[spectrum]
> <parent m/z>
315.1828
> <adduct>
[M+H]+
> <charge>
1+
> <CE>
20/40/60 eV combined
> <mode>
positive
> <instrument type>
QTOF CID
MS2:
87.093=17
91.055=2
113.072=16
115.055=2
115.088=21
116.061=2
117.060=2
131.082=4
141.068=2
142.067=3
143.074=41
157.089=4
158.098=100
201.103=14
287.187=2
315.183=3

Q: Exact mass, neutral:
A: 314.1743
Q: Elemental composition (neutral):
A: C17H22N4O2
Q: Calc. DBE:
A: 9
Q: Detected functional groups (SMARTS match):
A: lactam; urea; benzene ring; indole; piperazine
Q: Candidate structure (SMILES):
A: Cc1ccc2c(CCNC(=O)N3CCNC(=O)C3C)c[nH]c2c1
